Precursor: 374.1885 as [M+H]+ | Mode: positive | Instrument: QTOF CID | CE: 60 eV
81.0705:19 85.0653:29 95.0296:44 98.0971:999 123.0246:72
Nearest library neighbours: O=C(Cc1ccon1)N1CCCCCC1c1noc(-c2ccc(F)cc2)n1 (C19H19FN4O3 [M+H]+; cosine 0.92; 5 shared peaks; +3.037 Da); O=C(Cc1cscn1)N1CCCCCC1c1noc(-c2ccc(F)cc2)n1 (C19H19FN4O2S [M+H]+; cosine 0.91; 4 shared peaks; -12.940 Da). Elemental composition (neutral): C20H24FN3O3. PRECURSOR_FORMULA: C20H25FN3O3+. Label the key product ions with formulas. 98.0971 C6H12N+; 95.0296 C6H4F+. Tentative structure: O=C(C1CCOCC1)N1CCCCCC1c1noc(-c2ccc(F)cc2)n1.
